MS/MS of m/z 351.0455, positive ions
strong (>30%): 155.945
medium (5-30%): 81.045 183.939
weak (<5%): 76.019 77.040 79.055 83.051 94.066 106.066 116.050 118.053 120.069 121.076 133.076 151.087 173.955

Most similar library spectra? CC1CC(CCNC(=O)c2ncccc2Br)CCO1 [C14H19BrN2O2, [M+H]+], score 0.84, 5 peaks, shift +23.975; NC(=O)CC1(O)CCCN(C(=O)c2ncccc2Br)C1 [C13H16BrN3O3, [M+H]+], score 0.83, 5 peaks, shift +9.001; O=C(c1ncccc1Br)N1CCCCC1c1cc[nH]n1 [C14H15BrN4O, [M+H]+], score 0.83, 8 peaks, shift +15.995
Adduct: [M+H]+
Top-ranked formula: C14H15BrN4O2
Report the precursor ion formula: C14H16BrN4O2+
Connectivity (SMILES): O=C(NCC1CCOC1c1cn[nH]c1)c1ncccc1Br
Instrument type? Bruker timsTOF Pro 2
Collision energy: 60 eV
Collision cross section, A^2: 169.7
